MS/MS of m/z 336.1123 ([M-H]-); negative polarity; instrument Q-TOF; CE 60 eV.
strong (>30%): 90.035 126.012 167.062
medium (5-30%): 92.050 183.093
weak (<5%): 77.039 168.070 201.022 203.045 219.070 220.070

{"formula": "C16H20ClN3O3", "smiles": "CC(C)c1c(C(=O)NC(CO)CO)cnn1-c1ccccc1Cl"}
